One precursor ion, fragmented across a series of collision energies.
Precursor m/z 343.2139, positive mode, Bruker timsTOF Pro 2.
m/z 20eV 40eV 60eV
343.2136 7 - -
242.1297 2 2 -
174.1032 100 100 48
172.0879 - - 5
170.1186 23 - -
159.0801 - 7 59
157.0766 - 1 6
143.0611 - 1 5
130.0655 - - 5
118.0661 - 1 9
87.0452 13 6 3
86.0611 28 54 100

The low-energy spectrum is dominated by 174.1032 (C10H12N3+), the high-energy spectrum by 86.0611 (C4H8NO+).
1. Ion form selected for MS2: [M+H]+
2. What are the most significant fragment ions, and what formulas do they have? 174.1032 C10H12N3+, 170.1186 C9H16NO2+, 86.0611 C4H8NO+
3. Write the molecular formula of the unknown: C19H26N4O2
4. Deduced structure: CN(C(=O)CCCNC(=O)C(C)(C)C)c1cc(-c2ccccc2)[nH]n1
